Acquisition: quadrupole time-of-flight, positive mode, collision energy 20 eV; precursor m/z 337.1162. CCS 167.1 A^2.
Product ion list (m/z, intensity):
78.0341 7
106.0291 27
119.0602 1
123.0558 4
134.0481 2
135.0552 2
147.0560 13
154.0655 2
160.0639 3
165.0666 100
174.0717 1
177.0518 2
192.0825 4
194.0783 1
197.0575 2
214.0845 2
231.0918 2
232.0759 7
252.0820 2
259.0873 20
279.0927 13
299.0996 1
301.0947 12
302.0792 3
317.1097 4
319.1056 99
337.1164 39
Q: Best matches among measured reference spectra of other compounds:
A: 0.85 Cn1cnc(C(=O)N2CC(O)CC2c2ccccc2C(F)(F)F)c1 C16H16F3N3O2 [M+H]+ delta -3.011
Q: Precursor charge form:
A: [M+H]+
Q: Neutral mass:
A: 336.1086
Q: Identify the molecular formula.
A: C17H15F3N2O2
Q: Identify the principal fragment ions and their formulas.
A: 319.1056 C17H14F3N2O+; 165.0666 C8H9N2O2+; 106.0291 C6H4NO+
Q: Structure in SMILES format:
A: O=C(c1ccccn1)N1CC(O)CC1c1ccccc1C(F)(F)F
